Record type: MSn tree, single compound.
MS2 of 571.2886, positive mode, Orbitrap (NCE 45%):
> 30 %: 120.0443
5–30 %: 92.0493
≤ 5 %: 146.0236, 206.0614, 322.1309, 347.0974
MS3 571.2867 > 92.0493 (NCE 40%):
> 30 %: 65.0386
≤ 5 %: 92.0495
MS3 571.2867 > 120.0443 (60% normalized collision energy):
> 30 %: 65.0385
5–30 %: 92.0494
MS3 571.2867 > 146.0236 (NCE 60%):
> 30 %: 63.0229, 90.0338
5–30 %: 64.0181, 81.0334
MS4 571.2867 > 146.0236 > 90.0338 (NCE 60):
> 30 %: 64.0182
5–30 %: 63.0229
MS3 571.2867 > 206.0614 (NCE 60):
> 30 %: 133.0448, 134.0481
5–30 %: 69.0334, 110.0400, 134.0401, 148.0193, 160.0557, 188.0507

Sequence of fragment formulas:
C29H35N10O3+ -(C23H29N9O3)-> C6H6N+
C29H35N10O3+ -(C22H29N9O2)-> C7H6NO+
C29H35N10O3+ -(C21H31N9O)-> C8H4NO2+ -(C2O2)-> C6H4N+
Ion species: [M+H]+
What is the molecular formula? C29H34N10O3
What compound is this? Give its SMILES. CCn1nnc2c(N3CCOCC3)nc(-c3ccc(NC(=O)Nc4ccc(C(=O)N5CCN(C)CC5)cc4)cc3)nc21
